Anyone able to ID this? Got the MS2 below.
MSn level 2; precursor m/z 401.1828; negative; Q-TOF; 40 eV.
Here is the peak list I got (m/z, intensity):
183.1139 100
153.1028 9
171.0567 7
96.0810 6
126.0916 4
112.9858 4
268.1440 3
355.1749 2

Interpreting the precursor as [M+HCOO]- gives M = 401.1828 - 44.9982, i.e. 356.1846 Da.
Formula: C19H24N4O3, -0.7 ppm, RDBE 10 (one of 51 candidates at 10 ppm).
Main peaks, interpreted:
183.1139 C9H15N2O2-, loss of C11H10N2O3
171.0567 C10H7N2O-, loss of C10H18N2O4
153.1028 C8H13N2O-, loss of C12H12N2O4
126.0916 C7H12NO-, loss of C13H13N3O4
96.0810 C6H10N-, loss of C14H15N3O5
All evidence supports C19H24N4O3 with the connectivity CNC(=O)C12CCOCC1CN(C(=O)Cc1nn(C)c3ccccc13)C2.
